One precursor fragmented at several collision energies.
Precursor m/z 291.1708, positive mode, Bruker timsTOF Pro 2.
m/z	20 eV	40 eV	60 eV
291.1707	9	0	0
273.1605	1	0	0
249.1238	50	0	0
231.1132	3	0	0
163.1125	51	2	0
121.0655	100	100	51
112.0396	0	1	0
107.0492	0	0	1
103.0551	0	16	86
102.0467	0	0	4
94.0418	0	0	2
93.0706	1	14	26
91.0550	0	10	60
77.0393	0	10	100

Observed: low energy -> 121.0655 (C8H9O+) base peak; high energy -> 77.0393 (C6H5+) base peak.
Precursor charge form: [M+H]+. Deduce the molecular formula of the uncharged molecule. C16H22N2O3. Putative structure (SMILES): CC(C)Oc1ccc(CCNC(=O)C2CCNC2=O)cc1.
